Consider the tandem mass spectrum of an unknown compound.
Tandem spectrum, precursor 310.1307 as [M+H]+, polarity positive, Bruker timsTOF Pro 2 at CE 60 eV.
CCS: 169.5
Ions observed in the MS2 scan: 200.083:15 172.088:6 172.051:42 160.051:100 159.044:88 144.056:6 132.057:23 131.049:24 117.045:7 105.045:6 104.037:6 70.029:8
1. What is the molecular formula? C16H15N5O2
2. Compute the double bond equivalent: 12
3. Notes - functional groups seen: amide; methoxy; benzene ring; imidazole; pyrimidine
4. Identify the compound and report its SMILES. COc1cc(C(=O)Nc2nc3ccccc3n2C2CC2)ncn1
